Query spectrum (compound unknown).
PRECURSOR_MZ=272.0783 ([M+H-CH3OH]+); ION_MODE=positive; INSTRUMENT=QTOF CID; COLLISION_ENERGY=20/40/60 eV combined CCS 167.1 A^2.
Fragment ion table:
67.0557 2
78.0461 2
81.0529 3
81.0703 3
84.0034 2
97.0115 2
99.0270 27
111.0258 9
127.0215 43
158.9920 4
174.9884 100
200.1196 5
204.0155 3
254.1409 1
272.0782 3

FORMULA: C13H21NO3S2
GROUPS: methoxy; sulfonamide; thiophene
SMILES: C1(OC)CCCCC1NS(=O)(=O)c1cc(C)c(C)s1
